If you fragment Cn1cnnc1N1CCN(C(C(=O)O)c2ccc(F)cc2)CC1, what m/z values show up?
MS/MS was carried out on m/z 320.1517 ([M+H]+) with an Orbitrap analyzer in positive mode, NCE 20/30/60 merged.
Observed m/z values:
Dominant at m/z 168.124 [C7H14N5+],320.152 [C15H19FN5O2+].
Intermediate at m/z 70.065 [C4H8N+],97.045 [C6H6F+],99.066 [C3H7N4+],111.066 [C4H7N4+],125.040 [C7H6FO+],125.082 [C5H9N4+],153.035 [C8H6FO2+],176.087 [C11H11FN+],274.147 [C14H17FN5+].
Minor at m/z 109.045 [C7H6F+],151.098 [C7H11N4+],166.109 [C7H12N5+].
